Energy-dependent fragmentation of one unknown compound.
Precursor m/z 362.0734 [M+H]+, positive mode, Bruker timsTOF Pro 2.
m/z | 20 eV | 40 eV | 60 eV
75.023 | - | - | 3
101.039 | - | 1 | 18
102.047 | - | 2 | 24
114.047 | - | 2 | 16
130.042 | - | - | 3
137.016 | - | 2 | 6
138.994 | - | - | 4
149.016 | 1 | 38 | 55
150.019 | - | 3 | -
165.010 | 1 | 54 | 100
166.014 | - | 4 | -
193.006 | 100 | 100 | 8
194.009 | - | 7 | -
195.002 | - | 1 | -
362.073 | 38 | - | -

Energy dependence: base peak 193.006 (C10H6ClO2+) at low CE -> 165.010 (C9H6ClO+) at high CE.
{"fragments": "193.006 C10H6ClO2+, 165.010 C9H6ClO+, 149.016 C9H6Cl+, 114.047 C9H6+, 102.047 C8H6+, 101.039 C8H5+", "formula": "C17H16ClN3O2S", "smiles": "O=C(C1=Cc2cc(Cl)ccc2OC1)N1CCN(c2nccs2)CC1"}
